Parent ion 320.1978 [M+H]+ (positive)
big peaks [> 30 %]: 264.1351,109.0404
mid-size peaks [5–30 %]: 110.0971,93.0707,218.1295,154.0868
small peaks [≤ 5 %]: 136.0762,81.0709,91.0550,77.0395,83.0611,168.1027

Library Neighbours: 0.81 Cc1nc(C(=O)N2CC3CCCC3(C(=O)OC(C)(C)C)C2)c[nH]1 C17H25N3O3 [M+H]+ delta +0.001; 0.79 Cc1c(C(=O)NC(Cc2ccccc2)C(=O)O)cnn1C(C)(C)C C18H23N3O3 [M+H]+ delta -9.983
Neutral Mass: 319.1896
Candidate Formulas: C10H25N9OS (+0.8 ppm), C15H30NO4P (-2.3 ppm), C17H25N3O3 (+2.9 ppm), C10H22FN9O2 (+7.8 ppm); 17 CHNOPSFCl formulas within 10 ppm
Formula: C17H25N3O3
Smiles: Cn1nccc1C(=O)N1CC2CCCC2(C(=O)OC(C)(C)C)C1
Instrument: Bruker timsTOF Pro 2
Collision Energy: 40 eV
Ccs: 178.9
